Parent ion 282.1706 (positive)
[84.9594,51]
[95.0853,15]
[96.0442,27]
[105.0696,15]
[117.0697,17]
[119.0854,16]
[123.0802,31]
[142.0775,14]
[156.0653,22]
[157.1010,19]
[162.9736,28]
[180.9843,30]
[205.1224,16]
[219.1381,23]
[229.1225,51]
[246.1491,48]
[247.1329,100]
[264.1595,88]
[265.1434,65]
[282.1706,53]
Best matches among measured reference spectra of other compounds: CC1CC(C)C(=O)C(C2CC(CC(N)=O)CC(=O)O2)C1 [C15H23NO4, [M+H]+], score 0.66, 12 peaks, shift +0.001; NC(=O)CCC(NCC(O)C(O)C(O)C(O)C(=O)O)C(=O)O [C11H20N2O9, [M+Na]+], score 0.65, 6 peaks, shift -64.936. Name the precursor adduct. [M+H]+. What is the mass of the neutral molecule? 281.1627. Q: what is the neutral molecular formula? C15H23NO4. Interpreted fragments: 265.1434 C15H21O4+; 264.1595 C15H22NO3+; 247.1329 C15H19O3+; 246.1491 C15H20NO2+; 229.1225 C15H17O2+. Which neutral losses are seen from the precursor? H3N (ammonia) to 265.1434, H2O (water) to 264.1595, H4O2 (two waters) to 246.1491. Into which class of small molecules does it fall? Lipids and lipid-like molecules > Fatty Acyls > Fatty acids and conjugates. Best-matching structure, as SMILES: CC1CC(=CCC(CC(N)=O)CC(=O)O)C(=O)C(C)C1. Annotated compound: Secocycloheximide A. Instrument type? Orbitrap ID-X. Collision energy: stepped or merged NCE 15/20/60.
